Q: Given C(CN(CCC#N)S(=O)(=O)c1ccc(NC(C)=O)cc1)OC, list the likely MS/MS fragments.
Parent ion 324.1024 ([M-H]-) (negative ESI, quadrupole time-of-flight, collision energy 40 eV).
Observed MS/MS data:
mz,intensity
91.042,3
118.029,14
133.053,100
134.024,10
149.048,19
Collision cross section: 187.7
